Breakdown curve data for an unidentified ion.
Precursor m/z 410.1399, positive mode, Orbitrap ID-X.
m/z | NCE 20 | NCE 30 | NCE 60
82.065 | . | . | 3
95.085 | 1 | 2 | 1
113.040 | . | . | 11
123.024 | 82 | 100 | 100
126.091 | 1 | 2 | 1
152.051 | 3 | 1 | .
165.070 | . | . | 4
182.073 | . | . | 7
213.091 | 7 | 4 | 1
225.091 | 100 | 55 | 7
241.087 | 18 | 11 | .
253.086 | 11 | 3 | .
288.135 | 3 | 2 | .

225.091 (C15H13O2+) is most intense at low collision energy but is overtaken by 123.024 (C7H4FO+) at high collision energy.
Ion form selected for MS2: [M+H]+
Predicted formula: C23H20FNO5
Structure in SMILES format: COc1ccc2cc(OCC3(C(=O)O)CN(C(=O)c4ccc(F)cc4)C3)ccc2c1
